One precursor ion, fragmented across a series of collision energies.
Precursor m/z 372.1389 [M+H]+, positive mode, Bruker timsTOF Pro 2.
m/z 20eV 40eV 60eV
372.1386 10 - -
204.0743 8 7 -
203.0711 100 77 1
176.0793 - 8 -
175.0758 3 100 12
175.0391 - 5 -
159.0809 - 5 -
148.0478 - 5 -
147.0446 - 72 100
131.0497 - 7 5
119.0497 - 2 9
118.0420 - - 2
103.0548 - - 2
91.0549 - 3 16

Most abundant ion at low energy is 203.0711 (C12H11O3+); at high energy it is 147.0446 (C9H7O2+).
Key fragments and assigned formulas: 203.0711 C12H11O3+, 175.0758 C11H11O2+, 147.0446 C9H7O2+, 91.0549 C7H7+. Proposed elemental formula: C19H21N3O3S. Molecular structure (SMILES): CCOc1ccc2c(c1)C=C(C(=O)N1CCN(c3nccs3)CC1)CO2.
